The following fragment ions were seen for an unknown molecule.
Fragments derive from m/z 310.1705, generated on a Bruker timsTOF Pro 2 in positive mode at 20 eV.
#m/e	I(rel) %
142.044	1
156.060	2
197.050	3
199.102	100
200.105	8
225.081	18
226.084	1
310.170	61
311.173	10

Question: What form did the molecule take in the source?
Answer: [M+H]+
Question: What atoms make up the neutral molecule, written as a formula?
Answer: C14H23N5OS
Question: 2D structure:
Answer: Cc1nsc(N2CCCN(C(=O)NCC3CCC3)CC2)n1
